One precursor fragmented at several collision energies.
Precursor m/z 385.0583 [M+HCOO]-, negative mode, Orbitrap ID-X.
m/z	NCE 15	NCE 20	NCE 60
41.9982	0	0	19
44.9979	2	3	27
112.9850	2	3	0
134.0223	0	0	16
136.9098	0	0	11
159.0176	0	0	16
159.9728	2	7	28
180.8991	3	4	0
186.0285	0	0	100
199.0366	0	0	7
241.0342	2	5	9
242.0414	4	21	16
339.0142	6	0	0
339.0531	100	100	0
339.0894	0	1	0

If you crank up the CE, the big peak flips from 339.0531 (C14H10F3N4OS-) to 186.0285 (C7H3F3N3-).
Give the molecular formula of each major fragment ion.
339.0531 C14H10F3N4OS-, 186.0285 C7H3F3N3-, 41.9982 CNO-
Give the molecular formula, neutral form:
C14H11F3N4OS
Tentative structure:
O=C(Cc1ccsc1)NCc1nnc2cc(C(F)(F)F)ccn12
